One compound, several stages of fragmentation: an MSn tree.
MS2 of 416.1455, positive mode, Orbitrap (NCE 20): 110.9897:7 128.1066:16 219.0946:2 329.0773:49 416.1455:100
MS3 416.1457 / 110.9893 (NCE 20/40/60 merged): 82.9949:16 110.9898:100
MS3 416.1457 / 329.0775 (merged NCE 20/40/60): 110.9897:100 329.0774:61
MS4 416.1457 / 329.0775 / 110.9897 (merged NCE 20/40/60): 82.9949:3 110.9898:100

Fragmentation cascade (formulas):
C21H26N3O2S2+, minus C16H23N3OS gives C5H3OS+
C21H26N3O2S2+, minus C4H9NO gives C17H17N2OS2+, minus C12H14N2S gives C5H3OS+
Question: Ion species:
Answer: [M+H]+
Question: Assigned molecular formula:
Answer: C21H25N3O2S2
Question: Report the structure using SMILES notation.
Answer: CCc1ccc2nc(N(CCCN3CCOCC3)C(=O)c3cccs3)sc2c1
